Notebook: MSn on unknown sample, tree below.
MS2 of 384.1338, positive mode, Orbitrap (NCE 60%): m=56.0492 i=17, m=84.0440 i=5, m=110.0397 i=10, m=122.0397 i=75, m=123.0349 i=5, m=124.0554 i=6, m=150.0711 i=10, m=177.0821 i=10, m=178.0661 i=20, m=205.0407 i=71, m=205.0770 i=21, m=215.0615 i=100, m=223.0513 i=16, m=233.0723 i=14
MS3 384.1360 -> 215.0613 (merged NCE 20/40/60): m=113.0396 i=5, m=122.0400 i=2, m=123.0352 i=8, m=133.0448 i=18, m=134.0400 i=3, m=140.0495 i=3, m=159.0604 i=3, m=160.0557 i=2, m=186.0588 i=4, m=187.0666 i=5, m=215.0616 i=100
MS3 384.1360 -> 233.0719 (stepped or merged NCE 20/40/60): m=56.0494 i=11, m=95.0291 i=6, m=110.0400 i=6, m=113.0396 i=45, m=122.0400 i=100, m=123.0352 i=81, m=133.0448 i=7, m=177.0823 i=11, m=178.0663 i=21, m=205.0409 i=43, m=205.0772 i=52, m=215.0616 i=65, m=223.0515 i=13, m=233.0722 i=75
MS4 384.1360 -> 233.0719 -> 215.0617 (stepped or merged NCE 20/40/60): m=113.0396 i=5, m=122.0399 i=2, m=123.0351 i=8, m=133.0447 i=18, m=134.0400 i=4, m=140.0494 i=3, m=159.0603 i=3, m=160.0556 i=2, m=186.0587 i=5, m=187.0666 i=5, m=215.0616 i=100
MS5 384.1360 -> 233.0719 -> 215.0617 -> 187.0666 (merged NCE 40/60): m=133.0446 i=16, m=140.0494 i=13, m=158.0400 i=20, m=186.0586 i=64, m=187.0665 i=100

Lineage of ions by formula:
C20H19FN3O4+ -(C8H11NO3)-> C12H8FN2O+
C20H19FN3O4+ -(C8H9NO2)-> C12H10FN2O2+ -(H2O)-> C12H8FN2O+ -(CO)-> C11H8FN2+
1. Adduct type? [M+H]+
2. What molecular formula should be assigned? C20H18FN3O4
3. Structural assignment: c12ccc(NC(=O)c3nn(-c4ccc(F)cc4)cc3OCC)cc1OCCO2
